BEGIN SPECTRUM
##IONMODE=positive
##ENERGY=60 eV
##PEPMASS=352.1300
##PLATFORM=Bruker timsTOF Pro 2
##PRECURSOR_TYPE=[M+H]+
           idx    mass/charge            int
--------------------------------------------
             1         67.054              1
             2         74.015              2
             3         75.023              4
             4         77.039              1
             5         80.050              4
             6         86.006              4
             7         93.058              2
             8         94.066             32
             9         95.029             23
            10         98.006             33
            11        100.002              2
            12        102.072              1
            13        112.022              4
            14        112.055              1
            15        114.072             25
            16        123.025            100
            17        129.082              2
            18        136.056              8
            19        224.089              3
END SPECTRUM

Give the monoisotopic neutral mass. 351.1217
Top-ranked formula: C17H19F2N3OS
Ion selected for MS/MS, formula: C17H20F2N3OS+
Tentative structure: CN(CC1CC(F)CN1Cc1nccs1)C(=O)c1ccccc1F
